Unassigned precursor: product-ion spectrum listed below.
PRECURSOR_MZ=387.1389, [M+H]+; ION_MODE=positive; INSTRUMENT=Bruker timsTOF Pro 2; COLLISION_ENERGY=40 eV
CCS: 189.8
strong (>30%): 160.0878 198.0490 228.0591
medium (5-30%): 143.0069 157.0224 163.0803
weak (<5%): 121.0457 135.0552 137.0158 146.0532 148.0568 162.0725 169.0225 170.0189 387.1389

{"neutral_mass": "386.1310", "precursor_ion": "C20H21ClFN4O+", "fragments": "228.0591 C11H12ClFNO+; 198.0490 C10H10ClFN+; 157.0224 C8H7ClF+", "formula": "C20H20ClFN4O", "groups": "tertiary amine, benzene ring, morpholine, aryl fluoride, aryl chloride", "smiles": "Cn1c(CN2CCOC(c3ccc(F)c(Cl)c3)C2)nnc1-c1ccccc1", "name": "2-(3-chloro-4-fluorophenyl)-4-[(4-methyl-5-phenyl-4H-1,2,4-triazol-3-yl)methyl]morpholine"}
